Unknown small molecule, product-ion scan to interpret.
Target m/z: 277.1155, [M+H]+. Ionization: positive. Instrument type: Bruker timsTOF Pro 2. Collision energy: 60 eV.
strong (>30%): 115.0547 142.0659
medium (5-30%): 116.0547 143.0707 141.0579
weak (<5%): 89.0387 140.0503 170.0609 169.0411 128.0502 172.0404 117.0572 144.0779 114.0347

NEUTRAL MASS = 276.1074
PRECURSOR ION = C15H15F2N2O+
FORMULA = C15H14F2N2O
RDBE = 9
SMILES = Cc1nc2ccccc2cc1C(=O)NC1CC(F)(F)C1
